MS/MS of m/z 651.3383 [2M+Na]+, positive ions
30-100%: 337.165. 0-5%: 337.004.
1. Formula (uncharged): C17H22N4O2
2. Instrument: Bruker timsTOF Pro 2
3. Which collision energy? 60 eV
4. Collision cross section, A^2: 246.6
